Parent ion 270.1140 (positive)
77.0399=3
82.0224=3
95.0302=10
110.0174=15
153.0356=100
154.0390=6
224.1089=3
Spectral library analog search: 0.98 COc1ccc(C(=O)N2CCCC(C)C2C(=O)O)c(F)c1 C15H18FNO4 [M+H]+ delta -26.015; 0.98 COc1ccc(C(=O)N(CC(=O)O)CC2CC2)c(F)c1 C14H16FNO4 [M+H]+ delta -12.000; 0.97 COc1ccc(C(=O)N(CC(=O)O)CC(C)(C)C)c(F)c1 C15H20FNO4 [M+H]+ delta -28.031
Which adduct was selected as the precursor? [M+H]+
Which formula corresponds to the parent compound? C13H16FNO4
Annotated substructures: carboxylic acid; amide; methoxy; benzene ring; aryl fluoride
Which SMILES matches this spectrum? COc1ccc(C(=O)NC(C(=O)O)C(C)C)c(F)c1
Instrument: Bruker timsTOF Pro 2
Energy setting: stepped 20/40/60 eV
CCS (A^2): 156.3
